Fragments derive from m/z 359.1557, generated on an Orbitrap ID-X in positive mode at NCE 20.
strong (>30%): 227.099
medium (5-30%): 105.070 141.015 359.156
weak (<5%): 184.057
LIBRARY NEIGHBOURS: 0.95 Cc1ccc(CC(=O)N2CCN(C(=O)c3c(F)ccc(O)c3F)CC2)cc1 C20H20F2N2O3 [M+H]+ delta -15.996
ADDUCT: [M+H]+
FORMULA: C20H20F2N2O2
PRECURSOR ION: C20H21F2N2O2+
FRAGMENTS: 227.099 C11H13F2N2O+, 141.015 C7H3F2O+, 105.070 C8H9+
SMILES: Cc1ccc(CC(=O)N2CCN(C(=O)c3ccc(F)cc3F)CC2)cc1
